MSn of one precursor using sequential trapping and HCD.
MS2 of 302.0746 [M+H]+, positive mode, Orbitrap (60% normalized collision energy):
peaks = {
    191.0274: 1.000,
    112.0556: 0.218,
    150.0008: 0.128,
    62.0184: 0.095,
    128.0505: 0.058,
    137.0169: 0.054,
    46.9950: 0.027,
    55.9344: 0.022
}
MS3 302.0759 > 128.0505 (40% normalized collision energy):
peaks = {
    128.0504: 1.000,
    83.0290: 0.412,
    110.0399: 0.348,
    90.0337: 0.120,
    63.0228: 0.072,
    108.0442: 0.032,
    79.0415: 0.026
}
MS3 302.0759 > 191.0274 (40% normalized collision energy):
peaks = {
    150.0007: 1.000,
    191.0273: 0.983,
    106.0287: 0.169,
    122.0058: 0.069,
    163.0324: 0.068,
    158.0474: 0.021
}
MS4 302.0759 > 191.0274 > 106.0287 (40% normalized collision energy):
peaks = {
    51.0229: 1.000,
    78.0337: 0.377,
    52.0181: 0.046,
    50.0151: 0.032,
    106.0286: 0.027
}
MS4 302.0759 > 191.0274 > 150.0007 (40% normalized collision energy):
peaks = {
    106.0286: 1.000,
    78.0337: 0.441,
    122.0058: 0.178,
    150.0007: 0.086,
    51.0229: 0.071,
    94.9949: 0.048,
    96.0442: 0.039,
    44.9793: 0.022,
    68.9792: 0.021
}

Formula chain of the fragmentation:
C15H13FN3OS+ -(C6H6FN)-> C9H7N2OS+ -(C3H3NS)-> C6H4NO+
C15H13FN3OS+ -(C6H6FN)-> C9H7N2OS+ -(C2H3N)-> C7H4NOS+
1. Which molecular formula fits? C15H12FN3OS
2. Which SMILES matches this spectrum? Cc1nc2cc(NC(=O)c3ncc(F)cc3C)ccc2s1
